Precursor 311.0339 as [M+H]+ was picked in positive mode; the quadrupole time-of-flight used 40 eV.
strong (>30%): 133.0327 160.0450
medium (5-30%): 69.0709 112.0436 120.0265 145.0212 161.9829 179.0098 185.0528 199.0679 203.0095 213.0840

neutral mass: 310.0257
precursor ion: C10H13F2N2O3S2+
fragments: 203.0095 C7H5F2N2OS+, 161.9829 C5H2F2NOS+, 145.0212 C5H3F2N2O+, 133.0327 C5H9O2S+, 69.0709 C5H9+
formula: C10H12F2N2O3S2
rdbe: 5
groups: phenol, thioether, pyrimidine
smiles: O=S1(=O)CC(CCSc2nc(O)cc(C(F)F)n2)C1
name: 3-(2-{[4-(difluoromethyl)-6-hydroxypyrimidin-2-yl]sulfanyl}ethyl)-1lambda6-thietane-1,1-dione
